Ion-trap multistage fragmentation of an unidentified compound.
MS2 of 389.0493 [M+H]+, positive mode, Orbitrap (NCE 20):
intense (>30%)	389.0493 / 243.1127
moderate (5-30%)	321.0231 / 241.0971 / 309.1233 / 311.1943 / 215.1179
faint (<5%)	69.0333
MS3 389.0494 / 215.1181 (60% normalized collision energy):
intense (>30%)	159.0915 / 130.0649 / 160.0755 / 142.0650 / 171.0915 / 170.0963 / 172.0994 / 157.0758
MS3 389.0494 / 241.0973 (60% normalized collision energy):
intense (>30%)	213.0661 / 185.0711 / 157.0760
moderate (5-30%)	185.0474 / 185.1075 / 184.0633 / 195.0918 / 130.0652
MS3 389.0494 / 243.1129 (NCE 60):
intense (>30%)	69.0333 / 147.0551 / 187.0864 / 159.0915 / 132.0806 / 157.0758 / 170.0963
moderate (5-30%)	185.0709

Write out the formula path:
C18H18BrN2O3+, minus C5H3BrO2 gives C13H15N2O+
C18H18BrN2O3+, minus C4H5BrO gives C14H13N2O2+
C18H18BrN2O3+, minus C4H3BrO gives C14H15N2O2+
So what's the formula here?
C18H17BrN2O3
SMILES:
c1(C(=O)Nc2ccc3c(c2)N(C(=O)C2CC2)CCC3)ccc(Br)o1
